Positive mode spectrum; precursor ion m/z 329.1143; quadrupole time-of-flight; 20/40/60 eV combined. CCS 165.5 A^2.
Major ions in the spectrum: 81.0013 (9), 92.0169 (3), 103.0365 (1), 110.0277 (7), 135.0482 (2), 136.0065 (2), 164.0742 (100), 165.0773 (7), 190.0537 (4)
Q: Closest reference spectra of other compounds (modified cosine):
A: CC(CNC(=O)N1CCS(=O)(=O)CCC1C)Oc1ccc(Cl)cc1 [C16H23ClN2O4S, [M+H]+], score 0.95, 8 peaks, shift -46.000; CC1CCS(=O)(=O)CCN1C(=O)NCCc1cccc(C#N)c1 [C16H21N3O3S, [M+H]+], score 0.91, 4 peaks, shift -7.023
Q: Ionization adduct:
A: [M+H]+
Q: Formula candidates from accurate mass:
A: C12H19F3N2O3S (+0.5 ppm), C11H18F2N2O7 (-3.6 ppm), C14H17F5O3 (-8.4 ppm); 66 CHNOPSFCl formulas within 10 ppm
Q: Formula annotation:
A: C12H19F3N2O3S
Q: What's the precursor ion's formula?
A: C12H20F3N2O3S+
Q: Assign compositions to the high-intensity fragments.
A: 190.0537 C7H12NO3S+; 164.0742 C6H14NO2S+; 81.0013 CH5O2S+
Q: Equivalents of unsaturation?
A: 3
Q: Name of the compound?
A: 5-methyl-1,1-dioxo-N-{[1-(trifluoromethyl)cyclopropyl]methyl}-1lambda6,4-thiazepane-4-carboxamide
Q: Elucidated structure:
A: CC1CCS(=O)(=O)CCN1C(=O)NCC1(C(F)(F)F)CC1
